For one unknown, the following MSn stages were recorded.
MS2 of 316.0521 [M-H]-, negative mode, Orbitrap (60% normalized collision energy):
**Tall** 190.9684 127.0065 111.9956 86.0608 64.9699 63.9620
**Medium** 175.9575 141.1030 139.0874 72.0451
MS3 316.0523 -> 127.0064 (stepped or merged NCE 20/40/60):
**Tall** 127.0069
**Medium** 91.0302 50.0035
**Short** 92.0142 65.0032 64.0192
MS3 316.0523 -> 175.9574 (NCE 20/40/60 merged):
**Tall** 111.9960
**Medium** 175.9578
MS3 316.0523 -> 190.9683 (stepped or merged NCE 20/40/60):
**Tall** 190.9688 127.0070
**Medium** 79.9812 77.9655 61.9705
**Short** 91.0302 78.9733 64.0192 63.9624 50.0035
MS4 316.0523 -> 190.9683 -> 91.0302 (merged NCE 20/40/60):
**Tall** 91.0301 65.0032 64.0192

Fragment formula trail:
C12H15ClN3O3S- -(C7H12N2O)-> C5H3ClNO2S-
C12H15ClN3O3S- -(C7H11NO)-> C5H4ClN2O2S- -(ClHO2S)-> C5H3N2-
Provide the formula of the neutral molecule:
C12H16ClN3O3S
Inferred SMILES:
CCC(=O)N1CCC(NS(=O)(=O)c2cncc(Cl)c2)C1
